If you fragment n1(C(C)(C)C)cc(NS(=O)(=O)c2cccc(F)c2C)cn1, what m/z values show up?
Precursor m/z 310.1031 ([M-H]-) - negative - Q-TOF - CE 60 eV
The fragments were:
big peaks [>30%] | 89.040 109.046 [C7H6F-]
mid-size peaks [5-30%] | 173.008 [C7H6FO2S-]
